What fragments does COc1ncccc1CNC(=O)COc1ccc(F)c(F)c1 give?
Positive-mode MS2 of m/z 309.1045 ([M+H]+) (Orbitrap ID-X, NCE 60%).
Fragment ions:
strong (>30%): 110.060 123.055
medium (5-30%): 149.071 122.060 94.065 108.044 151.087 93.057 123.067 92.049 105.057 120.044
